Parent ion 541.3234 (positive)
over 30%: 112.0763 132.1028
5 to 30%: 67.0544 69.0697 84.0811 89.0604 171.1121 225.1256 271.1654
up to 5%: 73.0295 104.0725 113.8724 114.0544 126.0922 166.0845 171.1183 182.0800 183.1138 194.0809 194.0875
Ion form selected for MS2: [2M+H]+
Theoretical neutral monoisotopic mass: 270.1580
Formula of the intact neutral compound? C13H22N2O4
Q: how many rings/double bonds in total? 4
Tentative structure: CCOC(=O)CCN(C)C(=O)C1CCCCC(=O)N1
Instrument: Bruker timsTOF Pro 2
Which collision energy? 60 eV
CCS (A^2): 236.4
